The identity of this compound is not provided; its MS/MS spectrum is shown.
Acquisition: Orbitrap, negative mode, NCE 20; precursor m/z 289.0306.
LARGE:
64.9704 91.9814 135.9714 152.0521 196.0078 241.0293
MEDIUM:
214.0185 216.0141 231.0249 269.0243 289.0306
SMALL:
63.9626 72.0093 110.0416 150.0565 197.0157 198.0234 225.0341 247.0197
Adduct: [M-H]-
Formula: C10H11FN2O5S
Smiles: S(=O)(=O)(NCC(=O)O)c1ccc(NC(C)=O)cc1F
